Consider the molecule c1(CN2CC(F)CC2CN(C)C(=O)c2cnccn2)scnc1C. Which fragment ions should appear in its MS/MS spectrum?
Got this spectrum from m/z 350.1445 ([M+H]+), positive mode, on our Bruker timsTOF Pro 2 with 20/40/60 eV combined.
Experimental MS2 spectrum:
+++, over 30% at m/z 112.0219 [C5H6NS+].
++, 5 to 30% at m/z 85.0109	208.0886 [C10H11FN3O+]	239.1306 [C11H16FN4O+]	350.1450 [C16H21FN5OS+].
+, up to 5% at m/z 213.0864 [C10H14FN2S+]	221.1196 [C11H14FN4+]	251.1307 [C12H16FN4O+].
